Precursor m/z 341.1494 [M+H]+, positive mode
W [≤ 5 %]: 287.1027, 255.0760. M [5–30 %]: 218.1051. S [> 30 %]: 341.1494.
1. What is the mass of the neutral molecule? 340.1423
2. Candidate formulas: C17H22F2N2OS (+0.1 ppm), C19H20N2O4 (-0.5 ppm), C14H20F4N2O3 (+3.3 ppm), C12H17F5N6 (-4.0 ppm); 30 CHNOPSFCl formulas within 5 ppm
3. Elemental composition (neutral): C19H20N2O4
4. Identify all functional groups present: phenol; methoxy; benzene ring; pyrazole
5. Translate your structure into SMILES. CCOc1ccc(-c2n[nH]c(C)c2Oc2cccc(OC)c2)c(O)c1
6. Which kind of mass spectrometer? Orbitrap ID-X
7. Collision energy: NCE 20%
